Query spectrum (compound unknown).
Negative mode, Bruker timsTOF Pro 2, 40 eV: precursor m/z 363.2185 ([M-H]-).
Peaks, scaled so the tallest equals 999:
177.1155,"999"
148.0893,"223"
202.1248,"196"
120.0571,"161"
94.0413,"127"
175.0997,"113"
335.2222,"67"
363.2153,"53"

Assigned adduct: [M-H]-. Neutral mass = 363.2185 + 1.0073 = 364.2258 Da.
Mass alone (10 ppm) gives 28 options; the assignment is C22H28N4O, error -1.5 ppm, RDBE 11.
What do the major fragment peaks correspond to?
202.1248 C13H16NO-, loss of C9H11N3
177.1155 C9H13N4-, loss of C13H14O
148.0893 C8H10N3-, loss of C14H17NO
120.0571 C6H6N3-, loss of C16H21NO
94.0413 C4H4N3-, loss of C18H23NO
Portions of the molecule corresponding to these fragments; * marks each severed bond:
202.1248 *N(*)C(=O)C1CCC(c2ccccc2)CC1
177.1155 *N1CCC(Nc2cccnn2)CC1
94.0413 *Nc1cccnn1
So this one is N-[1-(4-phenylcyclohexanecarbonyl)piperidin-4-yl]pyridazin-3-amine, C22H28N4O, with SMILES O=C(C1CCC(c2ccccc2)CC1)N1CCC(Nc2cccnn2)CC1.
No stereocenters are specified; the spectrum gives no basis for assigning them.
